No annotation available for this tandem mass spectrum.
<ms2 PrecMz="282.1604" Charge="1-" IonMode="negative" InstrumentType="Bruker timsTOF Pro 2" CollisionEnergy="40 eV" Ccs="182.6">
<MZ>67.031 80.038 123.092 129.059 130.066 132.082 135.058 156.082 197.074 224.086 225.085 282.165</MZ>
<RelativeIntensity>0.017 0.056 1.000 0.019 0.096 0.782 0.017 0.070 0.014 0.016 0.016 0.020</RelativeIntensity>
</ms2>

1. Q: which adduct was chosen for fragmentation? [M-H]-
2. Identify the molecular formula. C17H21N3O
3. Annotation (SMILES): CC(C)Cn1cc(C(=O)Nc2ccc3c(c2)CCC3)cn1
4. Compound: N-(2,3-dihydro-1H-inden-5-yl)-1-(2-methylpropyl)-1H-pyrazole-4-carboxamide
